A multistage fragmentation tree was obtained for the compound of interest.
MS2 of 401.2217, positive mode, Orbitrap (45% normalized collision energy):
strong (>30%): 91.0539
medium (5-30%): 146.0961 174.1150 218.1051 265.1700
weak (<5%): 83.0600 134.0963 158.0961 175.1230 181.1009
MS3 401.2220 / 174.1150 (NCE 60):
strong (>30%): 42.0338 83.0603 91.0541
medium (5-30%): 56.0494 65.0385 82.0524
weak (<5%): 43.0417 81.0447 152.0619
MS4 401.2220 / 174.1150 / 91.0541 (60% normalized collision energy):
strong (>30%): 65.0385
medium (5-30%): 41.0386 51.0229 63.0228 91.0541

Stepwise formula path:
C26H29N2O2+, minus C15H15O2 gives C11H14N2+, minus C4H7N2 gives C7H7+
1. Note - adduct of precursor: [M+H]+
2. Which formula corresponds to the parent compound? C26H28N2O2
3. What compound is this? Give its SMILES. O=C(OCc1ccccc1)C1CN(Cc2ccccc2)CCN1Cc1ccccc1
